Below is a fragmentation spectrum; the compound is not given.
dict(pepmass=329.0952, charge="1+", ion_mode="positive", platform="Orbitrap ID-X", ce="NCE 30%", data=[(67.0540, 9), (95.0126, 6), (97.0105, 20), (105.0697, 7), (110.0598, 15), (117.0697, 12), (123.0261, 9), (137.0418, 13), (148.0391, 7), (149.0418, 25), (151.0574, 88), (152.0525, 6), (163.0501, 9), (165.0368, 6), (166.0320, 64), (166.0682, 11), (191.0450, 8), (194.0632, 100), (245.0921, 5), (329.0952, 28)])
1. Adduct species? [M+H]+
2. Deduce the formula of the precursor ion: C17H17N2O3S+
3. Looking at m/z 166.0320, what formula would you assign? C8H8NOS+
4. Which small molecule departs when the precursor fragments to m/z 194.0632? C7H5NO2
5. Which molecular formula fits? C17H16N2O3S
6. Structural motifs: amide; piperidine; furan; thiophene
7. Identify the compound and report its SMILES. O=C(c1cc(-c2ccco2)on1)N1CCC(c2cccs2)CC1
